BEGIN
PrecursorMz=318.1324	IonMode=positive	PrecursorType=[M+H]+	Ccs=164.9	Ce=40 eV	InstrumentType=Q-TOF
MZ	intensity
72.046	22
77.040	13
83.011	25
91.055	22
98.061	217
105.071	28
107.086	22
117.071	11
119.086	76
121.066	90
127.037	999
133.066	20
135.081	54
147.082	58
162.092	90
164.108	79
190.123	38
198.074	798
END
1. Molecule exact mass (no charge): 317.1239
2. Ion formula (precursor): C15H19F3NO3+
3. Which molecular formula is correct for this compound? C15H18F3NO3
4. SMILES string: Cc1ccc2c(c1)CN(C(=O)C(C)OCC(F)(F)F)CCO2
